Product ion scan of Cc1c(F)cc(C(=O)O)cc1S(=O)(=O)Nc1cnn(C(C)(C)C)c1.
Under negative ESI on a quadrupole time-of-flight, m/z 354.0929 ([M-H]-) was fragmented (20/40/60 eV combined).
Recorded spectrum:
dominant:
202.066	354.094 [C15H17FN3O4S-]
intermediate:
81.034	138.103 [C7H12N3-]	173.008 [C7H6FO2S-]	254.040 [C10H9FN3O2S-]	310.105 [C14H17FN3O2S-]
minor:
246.142
Ion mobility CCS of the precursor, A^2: 177.0
